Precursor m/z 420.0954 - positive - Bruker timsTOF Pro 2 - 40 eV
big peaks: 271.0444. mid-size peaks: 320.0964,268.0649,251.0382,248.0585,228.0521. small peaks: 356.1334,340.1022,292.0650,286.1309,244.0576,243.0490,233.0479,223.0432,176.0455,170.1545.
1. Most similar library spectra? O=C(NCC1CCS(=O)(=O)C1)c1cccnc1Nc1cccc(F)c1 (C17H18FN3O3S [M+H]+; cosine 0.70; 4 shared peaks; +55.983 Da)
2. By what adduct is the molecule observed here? [M+H]+
3. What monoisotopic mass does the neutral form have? 419.0875
4. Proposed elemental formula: C15H16F3N5O4S
5. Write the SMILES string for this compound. c1(C(=O)NC2CS(=O)(=O)C2(C)C)cnn(-c2ccc(OC)nn2)c1C(F)(F)F
